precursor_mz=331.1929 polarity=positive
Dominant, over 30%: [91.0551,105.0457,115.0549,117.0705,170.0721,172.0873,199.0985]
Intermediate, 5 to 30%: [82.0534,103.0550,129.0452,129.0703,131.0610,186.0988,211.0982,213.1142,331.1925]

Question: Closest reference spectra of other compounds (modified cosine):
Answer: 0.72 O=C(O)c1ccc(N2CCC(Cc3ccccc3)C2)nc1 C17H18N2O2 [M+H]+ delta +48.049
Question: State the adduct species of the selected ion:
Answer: [M+H]+
Question: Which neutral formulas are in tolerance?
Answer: C21H22N4 (+3.6 ppm), C16H28FN2O2P (-4.9 ppm), C13H26N6O2S (+5.5 ppm); 30 CHNOPSFCl formulas within 10 ppm
Question: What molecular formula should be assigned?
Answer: C21H22N4
Question: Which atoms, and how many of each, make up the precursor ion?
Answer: C21H23N4+
Question: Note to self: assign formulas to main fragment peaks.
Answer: 199.0985 C11H11N4+; 172.0873 C10H10N3+; 170.0721 C10H8N3+; 117.0705 C9H9+; 115.0549 C9H7+; 105.0457 C6H5N2+; 103.0550 C8H7+; 91.0551 C7H7+
Question: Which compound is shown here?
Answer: 4-methyl-6-(4-phenylpiperidin-1-yl)-2-(pyridin-4-yl)pyrimidine
Question: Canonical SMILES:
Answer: Cc1cc(N2CCC(c3ccccc3)CC2)nc(-c2ccncc2)n1
Question: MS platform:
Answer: Bruker timsTOF Pro 2
Question: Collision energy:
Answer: 60 eV
